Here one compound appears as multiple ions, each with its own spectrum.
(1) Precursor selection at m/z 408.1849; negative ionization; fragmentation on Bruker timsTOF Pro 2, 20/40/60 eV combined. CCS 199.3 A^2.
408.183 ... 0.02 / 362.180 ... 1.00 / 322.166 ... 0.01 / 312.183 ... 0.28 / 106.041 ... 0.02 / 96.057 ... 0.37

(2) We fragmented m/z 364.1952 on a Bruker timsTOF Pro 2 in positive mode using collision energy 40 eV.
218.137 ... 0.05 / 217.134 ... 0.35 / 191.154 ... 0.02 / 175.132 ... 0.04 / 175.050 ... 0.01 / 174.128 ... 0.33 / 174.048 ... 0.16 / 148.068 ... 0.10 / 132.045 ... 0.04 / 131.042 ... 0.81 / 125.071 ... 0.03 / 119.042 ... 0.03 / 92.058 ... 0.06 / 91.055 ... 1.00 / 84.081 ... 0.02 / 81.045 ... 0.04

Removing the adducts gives 363.1867 from 408.1849 as [M+HCOO]-; 363.1879 from 364.1952 as [M+H]+.
FORMULA	C18H23F2N5O
FRAGMENTS	from the [M+HCOO]- precursor, 362.180 C18H22F2N5O-, 312.183 C17H22N5O-, 96.057 C4H6N3-
SMILES	O=C(NCc1nccn1C(F)F)NC1CCCN(Cc2ccccc2)C1
